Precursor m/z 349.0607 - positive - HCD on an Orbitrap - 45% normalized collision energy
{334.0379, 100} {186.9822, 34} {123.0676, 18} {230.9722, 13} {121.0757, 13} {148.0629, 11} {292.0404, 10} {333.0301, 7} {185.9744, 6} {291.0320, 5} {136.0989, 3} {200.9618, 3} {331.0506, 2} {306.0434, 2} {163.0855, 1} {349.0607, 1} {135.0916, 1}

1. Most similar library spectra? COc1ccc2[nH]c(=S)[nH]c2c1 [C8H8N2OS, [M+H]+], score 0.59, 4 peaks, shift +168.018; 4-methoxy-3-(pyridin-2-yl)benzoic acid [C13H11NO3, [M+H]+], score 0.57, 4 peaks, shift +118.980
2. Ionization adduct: [M+H]+
3. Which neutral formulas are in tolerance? C11H13FN4O6S (-1.6 ppm), C10H17FO10S (+2.2 ppm), C12H14F2N4O2S2 (+2.3 ppm), C9H10ClF5N6O (+2.7 ppm), C16H14Cl2N4O (-3.0 ppm); 69 CHNOPSFCl formulas within 5 ppm
4. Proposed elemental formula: C16H14Cl2N4O
5. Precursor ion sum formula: C16H15Cl2N4O+
6. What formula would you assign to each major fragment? 334.0379 C15H12Cl2N4O+; 333.0301 C15H11Cl2N4O+; 186.9822 C7H5Cl2N2+; 136.0989 C8H12N2+; 121.0757 C7H9N2+
7. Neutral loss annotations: CH3 (a methyl radical) to 334.0379
8. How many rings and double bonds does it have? 11
9. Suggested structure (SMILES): CN(C)c1ccc(NC(=O)c2cn3cc(Cl)cc(Cl)c3n2)cc1
